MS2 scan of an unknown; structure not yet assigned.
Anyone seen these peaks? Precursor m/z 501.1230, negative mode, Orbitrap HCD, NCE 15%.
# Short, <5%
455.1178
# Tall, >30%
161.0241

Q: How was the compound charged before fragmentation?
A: [M+HCOO]-
Q: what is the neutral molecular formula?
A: C20H24O12
Q: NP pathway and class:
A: Shikimates and Phenylpropanoids / Coumarins
Q: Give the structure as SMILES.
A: O=c1ccc2ccc(OC3OC(COC4OCC(O)C(O)C4O)C(O)C(O)C3O)cc2o1
